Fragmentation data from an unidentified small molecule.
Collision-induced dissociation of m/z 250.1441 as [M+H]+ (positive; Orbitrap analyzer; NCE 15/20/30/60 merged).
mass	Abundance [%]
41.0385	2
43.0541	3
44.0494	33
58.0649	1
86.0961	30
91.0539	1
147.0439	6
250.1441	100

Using [M+H]+, the arithmetic 250.1441 - 1.0073 gives 249.1368 Da for M.
Formula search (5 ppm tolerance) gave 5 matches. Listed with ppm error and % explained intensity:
C14H19NO3 +1.3 ppm, 100%
C7H19N7OS -1.4 ppm, 91%
C9H20ClN5O +4.8 ppm, 99%
Equal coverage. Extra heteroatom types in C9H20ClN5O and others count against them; C14H19NO3 stands (+1.3 ppm, RDBE 6).
Fragment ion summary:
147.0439 C9H7O2+, loss of C5H13NO
86.0961 C5H12N+, loss of C9H8O3
44.0494 C2H6N+, loss of C12H14O3
Rough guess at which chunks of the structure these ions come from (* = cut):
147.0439 *C1COc2ccc(O)cc2C1*
86.0961 *CCN(*)CCC
Which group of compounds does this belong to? Benzopyrans / 1-benzopyrans
Identified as CCCN1CCOC2c3cc(O)ccc3OCC21 (molecular formula C14H19NO3).
